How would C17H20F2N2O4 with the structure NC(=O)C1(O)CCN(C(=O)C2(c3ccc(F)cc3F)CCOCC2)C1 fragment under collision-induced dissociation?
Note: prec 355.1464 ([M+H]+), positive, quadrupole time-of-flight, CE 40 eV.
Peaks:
above 30% of base peak: m/z 197.078 [C11H11F2O+]	167.067 [C10H9F2+]	153.051 [C9H7F2+]	141.051 [C8H7F2+]	127.036 [C7H5F2+]
5-30%: m/z 179.067 [C11H9F2+]	169.046 [C9H7F2O+]	141.014	139.036 [C8H5F2+]	131.082 [C5H11N2O2+]	86.060 [C4H8NO+]
below 5%: m/z 164.043 [C10H6F2+]
CCS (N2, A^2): 171.0
